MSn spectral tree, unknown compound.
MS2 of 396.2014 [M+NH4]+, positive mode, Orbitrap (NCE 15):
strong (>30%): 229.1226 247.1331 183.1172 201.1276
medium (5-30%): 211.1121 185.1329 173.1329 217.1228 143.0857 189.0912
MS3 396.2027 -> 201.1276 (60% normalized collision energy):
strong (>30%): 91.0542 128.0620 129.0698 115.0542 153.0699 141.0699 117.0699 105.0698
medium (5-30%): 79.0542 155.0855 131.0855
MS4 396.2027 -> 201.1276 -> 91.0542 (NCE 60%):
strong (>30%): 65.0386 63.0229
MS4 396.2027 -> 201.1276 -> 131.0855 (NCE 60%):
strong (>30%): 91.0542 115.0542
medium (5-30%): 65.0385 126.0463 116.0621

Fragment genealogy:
C20H30NO7+ -(C6H13NO6)-> C14H17O+
formula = C20H26O7
class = Lipids and lipid-like molecules > Prenol lipids > Terpene lactones
name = cnicin
smiles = C=C(C(=O)OC1CC(C)=CCCC(CO)=CC2OC(=O)C(=C)C21)C(O)CO
reported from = Centaurea maculosa, Centaurea affinis and others
